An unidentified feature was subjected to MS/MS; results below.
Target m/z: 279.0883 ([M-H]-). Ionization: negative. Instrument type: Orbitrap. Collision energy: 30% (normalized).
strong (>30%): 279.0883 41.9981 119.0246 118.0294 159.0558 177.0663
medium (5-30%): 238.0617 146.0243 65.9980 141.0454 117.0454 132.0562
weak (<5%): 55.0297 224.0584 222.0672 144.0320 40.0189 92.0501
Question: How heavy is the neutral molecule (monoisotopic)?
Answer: 280.0960
Question: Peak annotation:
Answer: 159.0558 C9H7N2O-; 141.0454 C9H5N2-; 119.0246 C6H3N2O-; 118.0294 C7H4NO-; 117.0454 C7H5N2-; 65.9980 C3NO-; 55.0297 C2H3N2-; 41.9981 CNO-
Question: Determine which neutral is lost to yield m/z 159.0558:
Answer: C6H4N2O
Question: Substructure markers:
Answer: 41.9981 = cyanate
Question: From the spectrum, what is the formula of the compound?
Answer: C15H12N4O2
Question: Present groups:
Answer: amide; benzene ring; pyridine
Question: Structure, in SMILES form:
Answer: Cc1noc(-c2ccccc2C(=O)Nc2ccncc2)n1
